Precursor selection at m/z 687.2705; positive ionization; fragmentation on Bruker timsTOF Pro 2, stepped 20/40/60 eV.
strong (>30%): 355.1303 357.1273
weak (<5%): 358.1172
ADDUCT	[2M+Na]+
FORMULA	C17H21ClN4O
